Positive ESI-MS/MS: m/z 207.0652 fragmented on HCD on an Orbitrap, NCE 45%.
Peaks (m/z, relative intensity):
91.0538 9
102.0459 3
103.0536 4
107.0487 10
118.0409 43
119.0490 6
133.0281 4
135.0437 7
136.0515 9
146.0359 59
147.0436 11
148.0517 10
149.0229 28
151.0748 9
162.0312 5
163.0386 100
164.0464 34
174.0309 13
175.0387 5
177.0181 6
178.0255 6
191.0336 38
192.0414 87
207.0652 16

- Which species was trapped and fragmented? [M+H]+
- Exact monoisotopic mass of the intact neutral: 206.0579
- Precursor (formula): C11H11O4+
- Annotated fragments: 192.0414 C10H8O4+; 191.0336 C10H7O4+; 163.0386 C9H7O3+; 146.0359 C9H6O2+; 118.0409 C8H6O+
- What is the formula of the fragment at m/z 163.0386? C9H7O3+
- Can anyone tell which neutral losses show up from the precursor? CH3 (a methyl radical) to 192.0414
- Proposed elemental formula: C11H10O4
- Sum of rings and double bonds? 7
- Likely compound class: Coumarins and derivatives
- Biosynthetic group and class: Shikimates and Phenylpropanoids / Coumarins / Simple coumarins
- Groups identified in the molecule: methoxy; benzene ring
- Suggested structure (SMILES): COc1ccc2ccc(=O)oc2c1OC
- Known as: 7,8-Dimethoxycoumarin
- Genus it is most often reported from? Citrus
